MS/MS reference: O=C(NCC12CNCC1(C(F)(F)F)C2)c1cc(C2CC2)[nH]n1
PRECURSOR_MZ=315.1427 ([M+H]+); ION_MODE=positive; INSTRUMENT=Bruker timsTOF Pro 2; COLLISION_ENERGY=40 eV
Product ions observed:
135.056:999[C7H7N2O+] 164.069:630[C7H9F3N+] 144.062:137[C7H8F2N+] 136.051:104[C6H6N3O+] 77.039:70[C6H5+] 94.065:49[C6H8N+] 97.045:40 162.053:38[C7H7F3N+] 95.073:36 124.056:29[C7H7FN+] 124.037:22[C4H5F3N+] 117.051:20[C6H7F2+]
